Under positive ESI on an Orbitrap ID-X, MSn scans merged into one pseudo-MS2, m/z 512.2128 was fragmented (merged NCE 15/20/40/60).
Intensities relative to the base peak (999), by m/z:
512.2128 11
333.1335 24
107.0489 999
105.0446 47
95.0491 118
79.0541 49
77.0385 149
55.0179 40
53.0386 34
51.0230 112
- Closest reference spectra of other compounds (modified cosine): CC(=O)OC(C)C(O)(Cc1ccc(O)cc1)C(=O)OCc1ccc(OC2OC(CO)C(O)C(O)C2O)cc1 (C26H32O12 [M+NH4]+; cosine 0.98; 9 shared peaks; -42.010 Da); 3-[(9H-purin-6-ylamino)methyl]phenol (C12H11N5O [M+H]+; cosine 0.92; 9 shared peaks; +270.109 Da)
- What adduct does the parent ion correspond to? [M+NH4]+
- Which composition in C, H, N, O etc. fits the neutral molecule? C24H30O11
- Assign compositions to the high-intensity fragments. 107.0489 C7H7O+; 95.0491 C6H7O+; 79.0541 C6H7+; 77.0385 C6H5+; 55.0179 C3H3O+; 53.0386 C4H5+; 51.0230 C4H3+
- What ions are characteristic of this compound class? 107.0489 = hydroxybenzyl; 77.0385 = phenyl
- Chemotaxonomic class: Organooxygen compounds / Carbohydrates and carbohydrate conjugates
- Substructures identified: ester; phenol; alcohol; glycoside; benzene ring
- Any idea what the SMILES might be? CC(O)C(O)(Cc1ccc(O)cc1)C(=O)OCc1ccc(OC2OC(CO)C(O)C(O)C2O)cc1
- Common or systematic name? challenge-204
